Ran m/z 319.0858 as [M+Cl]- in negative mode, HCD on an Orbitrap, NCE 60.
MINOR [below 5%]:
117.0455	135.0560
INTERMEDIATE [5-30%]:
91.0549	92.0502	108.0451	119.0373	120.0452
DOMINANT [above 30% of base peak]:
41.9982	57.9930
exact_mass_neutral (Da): 284.1161
Give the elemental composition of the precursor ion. C16H16ClN2O3-
Q: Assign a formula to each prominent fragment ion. 120.0452 C7H6NO-, 108.0451 C6H6NO-, 92.0502 C6H6N-, 57.9930 CNO2-, 41.9982 CNO-
Fragment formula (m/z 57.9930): CNO2-
Single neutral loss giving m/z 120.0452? C9H10ClNO2
Which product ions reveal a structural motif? 41.9982 = cyanate
Anyone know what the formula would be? C16H16N2O3
Determine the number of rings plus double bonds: 10
Which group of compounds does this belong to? Benzene and substituted derivatives / Benzoic acids and derivatives
Which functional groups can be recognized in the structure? amide, benzene ring
Suggested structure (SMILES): O=C(NO)c1cccc(C(=O)NCCc2ccccc2)c1
